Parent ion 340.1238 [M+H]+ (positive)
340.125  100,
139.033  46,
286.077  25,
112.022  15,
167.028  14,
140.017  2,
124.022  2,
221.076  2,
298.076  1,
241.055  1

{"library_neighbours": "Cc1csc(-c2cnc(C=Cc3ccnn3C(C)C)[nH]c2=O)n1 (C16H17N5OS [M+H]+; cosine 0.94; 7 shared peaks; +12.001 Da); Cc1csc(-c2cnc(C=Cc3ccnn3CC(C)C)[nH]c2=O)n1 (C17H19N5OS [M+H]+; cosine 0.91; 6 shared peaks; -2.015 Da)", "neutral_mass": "339.1154", "formula": "C17H17N5OS", "precursor_ion": "C17H18N5OS+", "fragments": "286.077 C13H12N5OS+", "smiles": "n1(CC2CC2)nccc1C=Cc1ncc(-c2nc(C)cs2)c(=O)[nH]1", "instrument": "Bruker timsTOF Pro 2", "collision_energy": "20/40/60 eV combined", "ccs": "187.6"}
